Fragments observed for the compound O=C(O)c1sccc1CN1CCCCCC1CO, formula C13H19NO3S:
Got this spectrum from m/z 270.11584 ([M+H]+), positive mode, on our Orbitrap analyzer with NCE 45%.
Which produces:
ion 44.04937: 2 C2H6N+; ion 85.01040: 10 C4H5S+; ion 97.01040: 9 C5H5S+; ion 112.11182: 9 C7H14N+; ion 128.10680: 5 C7H14NO+; ion 130.12247: 12 C7H16NO+; ion 141.00027: 100 C6H5O2S+; ion 270.11627: 3 C13H20NO3S+
